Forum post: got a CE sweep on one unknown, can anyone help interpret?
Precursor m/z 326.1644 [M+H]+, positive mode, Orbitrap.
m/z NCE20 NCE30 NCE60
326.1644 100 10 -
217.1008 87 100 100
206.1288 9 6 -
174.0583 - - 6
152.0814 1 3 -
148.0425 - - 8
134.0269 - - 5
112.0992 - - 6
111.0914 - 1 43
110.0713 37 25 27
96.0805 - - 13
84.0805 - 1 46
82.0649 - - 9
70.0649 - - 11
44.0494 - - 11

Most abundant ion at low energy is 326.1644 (C14H24N5O2S+); at high energy it is 217.1008 (C9H17N2O2S+).
FRAGMENTS	217.1008 C9H17N2O2S+, 111.0914 C6H11N2+, 110.0713 C5H8N3+, 96.0805 C6H10N+, 84.0805 C5H10N+, 70.0649 C4H8N+, 44.0494 C2H6N+
FORMULA	C14H23N5O2S
SMILES	N(C1CCCN(Cc2nnc3n2CCC3)C1)S(=O)(=O)C1CC1
